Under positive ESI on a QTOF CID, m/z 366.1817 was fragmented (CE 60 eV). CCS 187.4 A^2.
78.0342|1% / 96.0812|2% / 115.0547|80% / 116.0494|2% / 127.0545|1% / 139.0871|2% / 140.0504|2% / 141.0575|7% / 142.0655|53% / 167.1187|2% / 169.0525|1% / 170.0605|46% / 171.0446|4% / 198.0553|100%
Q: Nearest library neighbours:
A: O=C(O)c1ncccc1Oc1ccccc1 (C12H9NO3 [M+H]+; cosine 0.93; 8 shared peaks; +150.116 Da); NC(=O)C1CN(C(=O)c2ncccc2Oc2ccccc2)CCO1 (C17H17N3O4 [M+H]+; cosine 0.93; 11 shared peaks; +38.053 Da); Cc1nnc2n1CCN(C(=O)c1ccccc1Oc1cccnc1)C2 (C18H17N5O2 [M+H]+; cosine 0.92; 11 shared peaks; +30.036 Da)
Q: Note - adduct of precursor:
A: [M+H]+
Q: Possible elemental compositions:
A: C21H23N3O3 (+1.3 ppm), C20H28ClNO3 (-3.7 ppm), C11H24ClF4N7 (+7.2 ppm); 57 CHNOPSFCl formulas within 10 ppm
Q: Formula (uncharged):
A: C21H23N3O3
Q: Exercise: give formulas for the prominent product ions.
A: 198.0553 C12H8NO2+; 170.0605 C11H8NO+; 142.0655 C10H8N+
Q: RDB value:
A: 12
Q: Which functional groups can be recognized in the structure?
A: amide; lactam; benzene ring; pyridine; piperidine
Q: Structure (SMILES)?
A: CN1CCC2(CCN(C(=O)c3ncccc3Oc3ccccc3)CC2)C1=O
